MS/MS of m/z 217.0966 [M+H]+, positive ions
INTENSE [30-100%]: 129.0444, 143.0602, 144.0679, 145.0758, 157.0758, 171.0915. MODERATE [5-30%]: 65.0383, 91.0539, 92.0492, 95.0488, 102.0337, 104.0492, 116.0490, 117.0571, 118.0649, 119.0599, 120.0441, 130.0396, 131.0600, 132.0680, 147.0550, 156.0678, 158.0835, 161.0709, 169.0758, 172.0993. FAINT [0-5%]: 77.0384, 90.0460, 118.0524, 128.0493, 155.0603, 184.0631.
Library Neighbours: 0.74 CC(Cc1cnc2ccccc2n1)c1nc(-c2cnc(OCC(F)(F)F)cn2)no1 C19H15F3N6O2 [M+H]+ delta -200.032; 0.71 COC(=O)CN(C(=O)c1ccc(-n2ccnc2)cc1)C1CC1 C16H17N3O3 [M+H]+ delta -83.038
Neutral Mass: 216.0899
Formula: C12H12N2O2
Groups: carboxylic acid, benzene ring
Smiles: CC(Cc1cnc2ccccc2n1)C(=O)O
Instrument: Orbitrap ID-X
Collision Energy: NCE 60
